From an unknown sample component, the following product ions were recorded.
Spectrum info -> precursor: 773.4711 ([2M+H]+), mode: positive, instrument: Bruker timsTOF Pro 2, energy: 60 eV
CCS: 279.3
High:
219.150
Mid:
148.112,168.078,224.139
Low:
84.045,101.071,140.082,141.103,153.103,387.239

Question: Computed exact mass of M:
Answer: 386.2318
Question: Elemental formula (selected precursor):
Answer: C42H61N8O6+
Question: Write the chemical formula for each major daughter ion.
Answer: 387.239 C21H31N4O3+, 224.139 C11H18N3O2+, 219.150 C13H19N2O+, 168.078 C7H10N3O2+, 148.112 C10H14N+, 141.103 C7H13N2O+
Question: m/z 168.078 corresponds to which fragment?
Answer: C7H10N3O2+
Question: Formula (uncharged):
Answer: C21H30N4O3
Question: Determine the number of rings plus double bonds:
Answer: 9
Question: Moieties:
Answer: amide; tertiary amine; benzene ring
Question: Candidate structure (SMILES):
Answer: Cc1cc(C)c(NC(=O)CN(C)CC(=O)Nc2cc(C(C)(C)C)no2)c(C)c1
Question: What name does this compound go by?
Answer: N-(3-tert-butyl-1,2-oxazol-5-yl)-2-[methyl({[(2,4,6-trimethylphenyl)carbamoyl]methyl})amino]acetamide
